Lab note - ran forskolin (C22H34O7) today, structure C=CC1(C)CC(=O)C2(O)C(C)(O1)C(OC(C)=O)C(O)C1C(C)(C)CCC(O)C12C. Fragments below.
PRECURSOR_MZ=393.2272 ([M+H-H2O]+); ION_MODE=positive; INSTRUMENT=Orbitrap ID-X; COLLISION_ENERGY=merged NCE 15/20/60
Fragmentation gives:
m/z (Th)	Rel. Int.
67.0541	0.885
83.0490	0.385
95.0490	0.605
113.0960	0.318
119.0855	0.558
133.1012	0.695
173.1328	0.345
175.1483	0.514
191.1434	0.659
201.1278	1.000
219.1384	0.346
297.1716	0.756
